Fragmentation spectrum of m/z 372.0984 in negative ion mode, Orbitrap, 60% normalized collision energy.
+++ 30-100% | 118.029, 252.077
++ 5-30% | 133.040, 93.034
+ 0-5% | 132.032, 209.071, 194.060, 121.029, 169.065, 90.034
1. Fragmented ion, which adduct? [M-H]-
2. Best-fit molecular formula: C21H15N3O4
3. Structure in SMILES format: c1(O)ccccc1-c1nc(-c2ccccc2O)n(-c2ccc(C(=O)O)cc2)n1
4. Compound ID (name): Deferasirox
